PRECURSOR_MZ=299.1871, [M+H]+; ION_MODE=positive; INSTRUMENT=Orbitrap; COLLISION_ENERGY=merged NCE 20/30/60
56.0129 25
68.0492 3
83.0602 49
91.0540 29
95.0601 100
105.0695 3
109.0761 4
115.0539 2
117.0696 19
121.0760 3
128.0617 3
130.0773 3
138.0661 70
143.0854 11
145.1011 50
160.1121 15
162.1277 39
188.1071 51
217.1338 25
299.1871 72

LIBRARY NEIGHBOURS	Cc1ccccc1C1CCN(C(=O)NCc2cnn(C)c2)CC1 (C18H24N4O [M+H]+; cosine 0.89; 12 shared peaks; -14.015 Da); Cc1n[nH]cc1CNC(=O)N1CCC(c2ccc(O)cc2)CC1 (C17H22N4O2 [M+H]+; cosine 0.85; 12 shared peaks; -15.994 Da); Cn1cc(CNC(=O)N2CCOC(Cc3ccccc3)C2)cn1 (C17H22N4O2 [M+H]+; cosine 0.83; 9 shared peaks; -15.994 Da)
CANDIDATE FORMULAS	C9H24ClFN8 (+0.6 ppm), C17H22N4O (+1.6 ppm), C13H27FO6 (+2.2 ppm), C14H23FN4O2 (-2.3 ppm); 8 CHNOPSFCl formulas within 5 ppm
FORMULA	C17H22N4O
PRECURSOR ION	C17H23N4O+
FRAGMENTS	217.1338 C13H17N2O+; 188.1071 C12H14NO+; 162.1277 C11H16N+; 145.1011 C11H13+; 138.0661 C6H8N3O+; 95.0601 C5H7N2+; 91.0540 C7H7+; 83.0602 C4H7N2+
SMILES	Cn1nccc1CNC(=O)N1CCC(Cc2ccccc2)C1
